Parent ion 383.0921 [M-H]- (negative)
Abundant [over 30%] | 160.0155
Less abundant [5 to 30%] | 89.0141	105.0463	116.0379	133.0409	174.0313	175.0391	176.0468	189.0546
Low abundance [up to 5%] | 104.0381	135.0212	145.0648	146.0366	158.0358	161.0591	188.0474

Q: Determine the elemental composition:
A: C19H17ClN4O3
Q: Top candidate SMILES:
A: Cc1cc(C(=O)NCC2(c3cccc(Cl)c3)CC2)nc2nc(O)[nH]c(=O)c12
Q: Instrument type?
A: Bruker timsTOF Pro 2
Q: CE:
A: 60 eV
Q: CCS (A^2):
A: 194.6
